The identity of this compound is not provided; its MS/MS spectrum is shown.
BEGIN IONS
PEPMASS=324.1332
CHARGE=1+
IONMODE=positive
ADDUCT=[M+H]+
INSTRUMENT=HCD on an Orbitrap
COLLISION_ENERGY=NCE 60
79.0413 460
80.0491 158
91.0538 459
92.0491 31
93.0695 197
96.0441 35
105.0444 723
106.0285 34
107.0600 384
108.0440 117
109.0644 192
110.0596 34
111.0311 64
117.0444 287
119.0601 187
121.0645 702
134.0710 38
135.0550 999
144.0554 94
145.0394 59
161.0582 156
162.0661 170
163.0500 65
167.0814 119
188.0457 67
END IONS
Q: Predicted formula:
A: C18H17N3O3
Q: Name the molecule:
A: 3-(2-METHOXYPHENYL)-N-[3-(PYRIDIN-3-YL)-1,2-OXAZOL-5-YL]PROPANAMIDE
Q: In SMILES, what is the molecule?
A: COc1ccccc1CCC(=O)Nc1cc(-c2cccnc2)no1
